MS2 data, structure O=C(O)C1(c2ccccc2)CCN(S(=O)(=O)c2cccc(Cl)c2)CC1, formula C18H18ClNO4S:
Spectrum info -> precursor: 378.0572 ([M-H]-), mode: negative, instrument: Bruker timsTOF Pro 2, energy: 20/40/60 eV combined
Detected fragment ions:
[63.962,0.064]; [111.000,0.398]; [174.963,0.620]; [224.074,0.049]; [334.067,1.000]; [335.048,0.091]
